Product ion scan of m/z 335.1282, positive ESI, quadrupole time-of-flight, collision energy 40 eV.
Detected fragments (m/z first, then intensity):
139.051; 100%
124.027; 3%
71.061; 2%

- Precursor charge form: [M+H]+
- Formula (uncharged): C16H19ClN4O2
- Main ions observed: 139.051 C6H7N2O2+
- Structure, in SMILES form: COc1nn(C)cc1C(=O)N1CCN(c2cccc(Cl)c2)CC1
